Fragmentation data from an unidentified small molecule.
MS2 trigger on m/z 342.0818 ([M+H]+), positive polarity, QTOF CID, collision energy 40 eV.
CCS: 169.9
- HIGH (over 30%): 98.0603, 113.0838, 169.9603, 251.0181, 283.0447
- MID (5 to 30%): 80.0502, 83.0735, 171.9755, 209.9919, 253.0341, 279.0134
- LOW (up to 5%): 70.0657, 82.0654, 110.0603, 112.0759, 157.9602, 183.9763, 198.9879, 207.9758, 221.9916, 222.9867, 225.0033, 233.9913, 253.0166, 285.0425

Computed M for [M+H]+: 342.0818 - 1.0073 = 341.0745
Elemental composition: C14H20BrN3O2, +1.9 ppm, RDBE 6.
Breaking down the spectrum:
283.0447 C12H16BrN2O+, loss of C2H5NO
251.0181 C11H12BrN2+, loss of C3H9NO2
169.9603 C6H5BrN+, loss of C8H16N2O2
113.0838 C6H11NO+, loss of C8H10BrN2O
98.0603 C5H8NO+, loss of C9H13BrN2O
Substructures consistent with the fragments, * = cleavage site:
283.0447 *C1(COC)CCCN1Cc1ccc(Br)cn1
251.0181 *CC1(*)CCCN1Cc1ccc(Br)cn1
169.9603 *Cc1ccc(Br)cn1
113.0838 *N1CCCC1(*)COC
Output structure c1(CN2CCCC2(COC)C(=O)NC)ccc(Br)cn1, formula C14H20BrN3O2.
